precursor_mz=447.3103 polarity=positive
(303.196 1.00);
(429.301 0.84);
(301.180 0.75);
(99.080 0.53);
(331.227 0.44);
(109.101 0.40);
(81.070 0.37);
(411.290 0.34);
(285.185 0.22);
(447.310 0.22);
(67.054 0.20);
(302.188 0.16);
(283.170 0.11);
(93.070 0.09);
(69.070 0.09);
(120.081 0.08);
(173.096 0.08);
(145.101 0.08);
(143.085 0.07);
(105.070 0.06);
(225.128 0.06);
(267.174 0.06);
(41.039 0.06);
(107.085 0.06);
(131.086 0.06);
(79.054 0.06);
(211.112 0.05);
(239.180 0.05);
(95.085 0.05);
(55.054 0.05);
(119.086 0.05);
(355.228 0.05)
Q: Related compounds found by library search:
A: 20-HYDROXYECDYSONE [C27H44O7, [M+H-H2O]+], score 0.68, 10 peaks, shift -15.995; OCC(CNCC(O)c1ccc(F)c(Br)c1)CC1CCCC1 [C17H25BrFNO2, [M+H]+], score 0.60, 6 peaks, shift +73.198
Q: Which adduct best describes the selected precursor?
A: [M+H-H2O]+
Q: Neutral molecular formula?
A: C27H44O6
Q: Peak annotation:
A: 429.301 C27H41O4+; 303.196 C19H27O3+; 301.180 C19H25O3+
Q: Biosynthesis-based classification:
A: Terpenoids; Steroids
Q: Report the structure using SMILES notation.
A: CC(C(O)CCC(C)(C)O)C1CCC2(O)C3=CC(=O)C4CC(O)C(O)CC4(C)C3CCC12C
Q: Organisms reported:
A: Polypodium vulgare, Polypodium virginianum, Rhaponticum carthamoides, Spinacia oleracea and 8 more
Q: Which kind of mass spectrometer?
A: Orbitrap ID-X, MSn scans merged into one pseudo-MS2
Q: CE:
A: NCE 20/30/40/60 merged
